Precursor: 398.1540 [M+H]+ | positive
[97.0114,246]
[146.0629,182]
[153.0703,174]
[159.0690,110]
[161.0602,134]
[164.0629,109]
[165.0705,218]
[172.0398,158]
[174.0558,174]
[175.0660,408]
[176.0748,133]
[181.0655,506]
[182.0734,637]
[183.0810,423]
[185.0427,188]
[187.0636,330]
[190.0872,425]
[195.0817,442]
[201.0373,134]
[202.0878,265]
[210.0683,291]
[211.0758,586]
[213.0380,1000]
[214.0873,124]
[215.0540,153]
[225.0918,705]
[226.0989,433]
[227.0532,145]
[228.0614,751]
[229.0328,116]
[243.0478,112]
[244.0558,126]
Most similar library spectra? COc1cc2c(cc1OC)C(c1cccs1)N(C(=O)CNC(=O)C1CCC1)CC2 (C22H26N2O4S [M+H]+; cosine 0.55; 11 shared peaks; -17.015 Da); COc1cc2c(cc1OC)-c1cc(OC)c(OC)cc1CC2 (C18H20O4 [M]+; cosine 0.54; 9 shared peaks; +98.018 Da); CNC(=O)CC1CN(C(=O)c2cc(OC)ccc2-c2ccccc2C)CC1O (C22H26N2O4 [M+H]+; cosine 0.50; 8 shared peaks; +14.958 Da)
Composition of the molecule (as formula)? C21H23N3O3S
Assign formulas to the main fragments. 228.0614 C12H10N3S+; 213.0380 C13H9OS+; 202.0878 C12H12NO2+; 190.0872 C11H12NO2+; 187.0636 C11H9NO2+
Tentative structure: COc1cc2c(cc1OC)C(c1cccs1)N(C(=O)CCn1ccnc1)CC2
MS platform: Bruker timsTOF Pro 2
Which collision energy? 60 eV
CCS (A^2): 197.8
